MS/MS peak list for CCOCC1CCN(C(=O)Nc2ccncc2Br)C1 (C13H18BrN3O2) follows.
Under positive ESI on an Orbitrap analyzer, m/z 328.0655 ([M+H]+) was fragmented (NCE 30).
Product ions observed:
    198.9503	100 <C6H4BrN2O+>
    130.1226	77 <C7H16NO+>
    84.0807	29 <C5H10N+>
    112.0757	15 <C6H10NO+>
    173.9551	10
    156.1019	9 <C8H14NO2+>
    128.0706	6 <C6H10NO2+>
    59.0491	5 <C3H7O+>
    69.0698	4 <C5H9+>
    328.0657	3 <C13H19BrN3O2+>
    110.0601	3 <C6H8NO+>
    83.0491	3 <C5H7O+>
